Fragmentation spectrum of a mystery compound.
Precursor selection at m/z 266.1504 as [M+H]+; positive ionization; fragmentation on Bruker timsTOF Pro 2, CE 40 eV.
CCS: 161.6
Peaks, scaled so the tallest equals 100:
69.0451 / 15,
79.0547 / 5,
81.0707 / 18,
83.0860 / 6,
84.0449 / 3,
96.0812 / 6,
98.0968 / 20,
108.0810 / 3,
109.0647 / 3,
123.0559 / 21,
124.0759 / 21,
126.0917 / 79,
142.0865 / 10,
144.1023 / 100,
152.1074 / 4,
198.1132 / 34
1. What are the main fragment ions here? 198.1132 C10H16NO3+, 144.1023 C7H14NO2+, 126.0917 C7H12NO+, 124.0759 C7H10NO+, 123.0559 C6H7N2O+, 98.0968 C6H12N+, 81.0707 C6H9+, 69.0451 C3H5N2+
2. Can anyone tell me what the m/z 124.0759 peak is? C7H10NO+
3. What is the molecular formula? C13H19N3O3
4. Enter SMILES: CC1CC(C(=O)O)CCN1C(=O)CCn1cccn1
